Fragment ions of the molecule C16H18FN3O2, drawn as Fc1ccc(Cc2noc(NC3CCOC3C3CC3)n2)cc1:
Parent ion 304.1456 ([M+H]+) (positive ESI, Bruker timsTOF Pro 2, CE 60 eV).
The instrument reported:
|mz|norm. int. [%]|Ion|
|---:|---:|---:|
|109.0451|100|C7H6F+|
|83.0295|29||
|135.0479|18||
|124.0562|17||
|77.0390|11|C6H5+|
|111.0484|7||
|149.0517|6|C8H6FN2+|
|97.0453|5|C6H6F+|
|134.0401|5||
|122.0406|5||
|91.0547|4|C7H7+|
|150.0358|4||
|95.0296|3|C6H4F+|
|89.0387|3|C7H5+|
|108.0380|3|C7H5F+|
|107.0299|3|C7H4F+|
|79.0548|3|C6H7+|
CCS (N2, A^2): 168.1
